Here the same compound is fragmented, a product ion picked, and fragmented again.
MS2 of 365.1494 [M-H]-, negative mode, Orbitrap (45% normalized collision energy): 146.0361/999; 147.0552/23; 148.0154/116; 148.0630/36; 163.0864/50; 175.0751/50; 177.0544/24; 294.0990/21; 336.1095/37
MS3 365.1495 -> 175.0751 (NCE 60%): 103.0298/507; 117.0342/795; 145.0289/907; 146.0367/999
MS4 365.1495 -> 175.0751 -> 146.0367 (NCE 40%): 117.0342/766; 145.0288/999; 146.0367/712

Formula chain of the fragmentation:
C21H21N2O4- -(C10H10N2O2)-> C11H11O2- -(C2H5)-> C9H6O2-
Formula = C21H22N2O4
Class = Benzene and substituted derivatives / Anilides
Name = 5-ETHOXY-2-METHYL-N-[4-(N-METHYLACETAMIDO)PHENYL]-1-BENZOFURAN-3-CARBOXAMIDE
Smiles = CCOc1ccc2oc(C)c(C(=O)Nc3ccc(N(C)C(C)=O)cc3)c2c1
